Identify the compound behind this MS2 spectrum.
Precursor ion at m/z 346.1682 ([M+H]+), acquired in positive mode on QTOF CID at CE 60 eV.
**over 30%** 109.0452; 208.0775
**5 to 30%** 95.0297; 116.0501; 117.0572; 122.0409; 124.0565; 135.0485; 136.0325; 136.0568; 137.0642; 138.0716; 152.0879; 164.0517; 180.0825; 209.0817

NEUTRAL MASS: 345.1601
PRECURSOR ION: C17H21FN5O2+
DIAGNOSTIC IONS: 109.0452 = fluorobenzyl
FORMULA: C17H20FN5O2
RDBE: 10
GROUPS: amide; aniline nitrogen; benzene ring; morpholine; aryl fluoride
SMILES: O=C(NCc1nc(C2CC2)n[nH]1)c1ccc(N2CCOCC2)c(F)c1
